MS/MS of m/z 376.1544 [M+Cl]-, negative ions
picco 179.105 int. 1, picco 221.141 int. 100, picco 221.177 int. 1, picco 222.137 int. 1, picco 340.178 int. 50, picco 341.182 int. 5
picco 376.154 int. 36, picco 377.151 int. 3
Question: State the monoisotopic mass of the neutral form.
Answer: 341.1852
Question: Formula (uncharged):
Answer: C18H23N5O2
Question: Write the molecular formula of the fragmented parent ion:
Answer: C18H23ClN5O2-
Question: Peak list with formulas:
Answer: 340.178 C18H22N5O2-; 221.141 C11H17N4O-
Question: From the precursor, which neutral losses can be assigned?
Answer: ClH (hydrogen chloride) to 340.178
Question: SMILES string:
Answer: O=C(NCCn1cccn1)C1CCCN(C(=O)Nc2ccccc2)C1
Question: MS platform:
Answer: Bruker timsTOF Pro 2
Question: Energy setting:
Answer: 20 eV
Question: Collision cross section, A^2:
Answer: 190.3
